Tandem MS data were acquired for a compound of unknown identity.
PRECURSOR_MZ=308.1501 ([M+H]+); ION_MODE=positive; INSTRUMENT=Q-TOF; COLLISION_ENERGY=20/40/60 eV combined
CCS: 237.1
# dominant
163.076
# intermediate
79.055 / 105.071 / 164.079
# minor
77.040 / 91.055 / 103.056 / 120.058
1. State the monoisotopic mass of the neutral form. 307.1420
2. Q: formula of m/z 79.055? C6H7+
3. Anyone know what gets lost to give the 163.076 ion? C6H11NO3
4. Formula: C16H21NO5
5. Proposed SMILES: COc1c(C)cc(C(=O)N2CCOCC2CC(=O)O)cc1C
